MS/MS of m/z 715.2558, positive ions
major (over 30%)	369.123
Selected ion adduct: [2M+Na]+
Assigned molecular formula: C18H19FN2O4
Instrument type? Bruker timsTOF Pro 2
CE: 20 eV
Collision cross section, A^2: 262.5
